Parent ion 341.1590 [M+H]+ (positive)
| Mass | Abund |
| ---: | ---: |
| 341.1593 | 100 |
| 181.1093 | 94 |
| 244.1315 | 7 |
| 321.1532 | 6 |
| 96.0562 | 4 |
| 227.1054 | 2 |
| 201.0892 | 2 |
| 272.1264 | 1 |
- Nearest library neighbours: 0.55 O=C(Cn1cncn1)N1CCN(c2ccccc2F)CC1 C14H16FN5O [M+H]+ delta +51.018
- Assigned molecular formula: C16H19F3N4O
- Identify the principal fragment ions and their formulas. 321.1532 C16H19F2N4O+, 244.1315 C13H17F3N+, 181.1093 C8H13N4O+, 96.0562 C4H6N3+
- What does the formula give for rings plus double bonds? 8
- Report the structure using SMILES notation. c1ncn(C(C)C(=O)NC(C)(C)Cc2ccc(C(F)(F)F)cc2)n1
- Identify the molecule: N-{2-methyl-1-[4-(trifluoromethyl)phenyl]propan-2-yl}-2-(1H-1,2,4-triazol-1-yl)propanamide
- MS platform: Bruker timsTOF Pro 2
- Which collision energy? 20 eV
- Collision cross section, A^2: 170.1
